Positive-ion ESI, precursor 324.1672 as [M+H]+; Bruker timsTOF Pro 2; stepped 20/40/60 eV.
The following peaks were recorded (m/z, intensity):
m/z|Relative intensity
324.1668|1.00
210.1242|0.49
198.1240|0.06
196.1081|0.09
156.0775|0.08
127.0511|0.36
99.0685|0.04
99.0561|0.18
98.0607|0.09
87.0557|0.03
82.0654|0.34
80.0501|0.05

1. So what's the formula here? C14H21N5O4
2. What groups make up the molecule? amide; imide; alcohol; tertiary amine; urea; pyrrolidine; pyrazole
3. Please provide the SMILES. CCn1cc(OC2CN(CC(=O)N3CCNC3=O)CC2O)cn1
